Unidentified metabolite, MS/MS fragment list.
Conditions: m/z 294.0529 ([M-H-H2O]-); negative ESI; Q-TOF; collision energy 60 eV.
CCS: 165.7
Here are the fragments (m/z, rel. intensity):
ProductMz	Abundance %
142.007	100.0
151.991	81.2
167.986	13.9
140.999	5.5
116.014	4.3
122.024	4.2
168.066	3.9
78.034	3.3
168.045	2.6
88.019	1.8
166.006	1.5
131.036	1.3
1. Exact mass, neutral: 313.0717
2. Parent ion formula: C14H13ClNO4-
3. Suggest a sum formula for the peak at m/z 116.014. C7H2NO-
4. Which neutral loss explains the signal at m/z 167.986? C7H10O2
5. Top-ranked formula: C14H16ClNO5
6. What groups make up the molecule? carboxylic acid; amide; phenol; benzene ring; aryl chloride
7. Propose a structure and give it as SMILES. O=C(O)CC1(C(=O)Nc2cccc(Cl)c2O)CCOCC1
